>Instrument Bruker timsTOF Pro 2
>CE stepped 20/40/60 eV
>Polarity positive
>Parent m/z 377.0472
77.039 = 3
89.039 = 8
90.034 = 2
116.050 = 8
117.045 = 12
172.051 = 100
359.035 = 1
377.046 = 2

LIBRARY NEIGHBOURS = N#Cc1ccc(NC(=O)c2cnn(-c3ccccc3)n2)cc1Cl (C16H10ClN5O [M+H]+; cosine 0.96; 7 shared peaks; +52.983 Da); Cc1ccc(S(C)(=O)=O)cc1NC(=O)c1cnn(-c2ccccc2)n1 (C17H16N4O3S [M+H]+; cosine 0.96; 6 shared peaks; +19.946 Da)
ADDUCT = [M+H]+
FORMULA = C16H13ClN4O3S
FRAGMENTS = 172.051 C9H6N3O+
DIAGNOSTIC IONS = 77.039 = phenyl
SMILES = CS(=O)(=O)c1ccc(Cl)c(NC(=O)c2cnn(-c3ccccc3)n2)c1
NAME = N-(2-chloro-5-methanesulfonylphenyl)-2-phenyl-2H-1,2,3-triazole-4-carboxamide
